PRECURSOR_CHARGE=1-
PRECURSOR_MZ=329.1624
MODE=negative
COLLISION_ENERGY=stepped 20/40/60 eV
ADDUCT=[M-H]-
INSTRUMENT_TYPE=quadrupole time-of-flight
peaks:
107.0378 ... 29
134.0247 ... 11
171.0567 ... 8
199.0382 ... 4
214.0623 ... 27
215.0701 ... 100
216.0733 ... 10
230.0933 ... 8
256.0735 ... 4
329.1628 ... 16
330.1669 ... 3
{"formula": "C17H22N4O3", "rdbe": "9", "smiles": "CC(C)CNC(=O)COc1ccc(NC(=O)c2cnn(C)c2)cc1"}
